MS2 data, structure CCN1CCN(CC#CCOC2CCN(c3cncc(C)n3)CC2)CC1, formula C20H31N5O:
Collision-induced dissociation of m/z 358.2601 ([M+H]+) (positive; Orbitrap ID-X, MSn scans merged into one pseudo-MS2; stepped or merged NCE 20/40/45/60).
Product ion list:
m/z	42.034	58.065	66.034	70.065	72.080	84.081	93.045	99.091	111.055	111.092	122.071	127.123	148.087	174.103	176.118	358.260
RelativeIntensity	21	50	206	111	124	135	27	29	118	28	370	200	98	22	194	1000
